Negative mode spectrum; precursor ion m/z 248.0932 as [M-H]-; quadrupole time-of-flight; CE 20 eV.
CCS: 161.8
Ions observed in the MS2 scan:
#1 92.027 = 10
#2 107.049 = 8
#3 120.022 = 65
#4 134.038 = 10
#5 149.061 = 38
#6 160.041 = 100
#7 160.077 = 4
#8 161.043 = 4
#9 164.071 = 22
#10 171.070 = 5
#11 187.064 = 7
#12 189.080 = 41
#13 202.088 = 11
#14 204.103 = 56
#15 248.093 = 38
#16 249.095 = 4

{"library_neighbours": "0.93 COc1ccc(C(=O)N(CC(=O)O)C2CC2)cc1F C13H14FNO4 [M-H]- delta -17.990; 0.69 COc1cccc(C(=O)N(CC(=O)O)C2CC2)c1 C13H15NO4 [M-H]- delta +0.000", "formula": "C13H15NO4", "fragments": "204.103 C12H14NO2-; 160.041 C9H6NO2-; 120.022 C7H4O2-", "smiles": "c1cc(C(=O)N(CC(=O)O)C2CC2)ccc1OC", "name": "2-[N-cyclopropyl-1-(4-methoxyphenyl)formamido]acetic acid"}
